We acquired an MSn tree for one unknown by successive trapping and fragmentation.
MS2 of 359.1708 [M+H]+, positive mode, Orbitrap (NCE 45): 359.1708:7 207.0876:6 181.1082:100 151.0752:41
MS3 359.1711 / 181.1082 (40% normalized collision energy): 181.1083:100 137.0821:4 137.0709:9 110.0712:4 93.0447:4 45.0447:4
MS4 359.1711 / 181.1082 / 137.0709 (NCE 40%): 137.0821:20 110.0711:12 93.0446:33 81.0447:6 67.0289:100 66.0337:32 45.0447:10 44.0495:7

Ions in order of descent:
C18H23N4O4+, minus C10H10O3 gives C8H13N4O+, minus CH4N2 gives C7H9N2O+
formula	C18H22N4O4
smiles	COc1ccc(CC(=O)Nc2cc(N3CCOCC3)ncn2)cc1OC
